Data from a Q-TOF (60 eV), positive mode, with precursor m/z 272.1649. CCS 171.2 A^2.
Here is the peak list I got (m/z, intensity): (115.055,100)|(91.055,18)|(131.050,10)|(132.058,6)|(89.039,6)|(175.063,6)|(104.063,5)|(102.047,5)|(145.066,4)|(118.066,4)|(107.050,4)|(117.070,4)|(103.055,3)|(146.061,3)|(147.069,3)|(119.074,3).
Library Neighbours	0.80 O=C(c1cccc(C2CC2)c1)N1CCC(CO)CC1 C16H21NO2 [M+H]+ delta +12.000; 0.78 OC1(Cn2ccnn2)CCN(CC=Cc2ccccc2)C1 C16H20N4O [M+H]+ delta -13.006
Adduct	[M+H-NH3]+
Neutral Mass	288.1838
Formula	C17H24N2O2
Fragments	132.058 C9H8O+, 131.050 C9H7O+, 115.055 C9H7+, 91.055 C7H7+, 89.039 C7H5+
Diagnostic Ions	91.055 = benzyl/tropylium
Rdbe	7
Smiles	COc1cccc2c1CCC2(N)C(=O)NC1CC(C)(C)C1
